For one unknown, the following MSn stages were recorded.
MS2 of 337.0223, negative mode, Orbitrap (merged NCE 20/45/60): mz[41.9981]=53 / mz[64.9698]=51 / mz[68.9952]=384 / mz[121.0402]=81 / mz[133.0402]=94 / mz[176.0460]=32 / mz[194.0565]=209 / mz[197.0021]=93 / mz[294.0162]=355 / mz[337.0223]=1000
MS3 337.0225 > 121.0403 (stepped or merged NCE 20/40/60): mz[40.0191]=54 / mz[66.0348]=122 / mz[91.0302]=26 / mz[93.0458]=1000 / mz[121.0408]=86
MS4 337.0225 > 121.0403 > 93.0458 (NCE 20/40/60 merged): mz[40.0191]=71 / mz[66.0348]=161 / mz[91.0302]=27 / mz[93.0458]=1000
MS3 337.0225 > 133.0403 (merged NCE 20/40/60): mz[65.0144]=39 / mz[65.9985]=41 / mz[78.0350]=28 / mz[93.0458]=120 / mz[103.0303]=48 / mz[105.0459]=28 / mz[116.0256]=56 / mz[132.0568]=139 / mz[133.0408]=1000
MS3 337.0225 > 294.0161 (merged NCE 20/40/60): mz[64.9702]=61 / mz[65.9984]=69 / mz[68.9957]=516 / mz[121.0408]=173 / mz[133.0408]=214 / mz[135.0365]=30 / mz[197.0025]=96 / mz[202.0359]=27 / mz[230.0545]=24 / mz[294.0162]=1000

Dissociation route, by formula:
C10H8F3N4O4S- -(CHNO)-> C9H7F3N3O3S-
ADDUCT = [M-H]-
FORMULA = C10H9F3N4O4S
SMILES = Cn1c(=O)[nH]c(=O)c2cc(S(=O)(=O)NCC(F)(F)F)cnc21
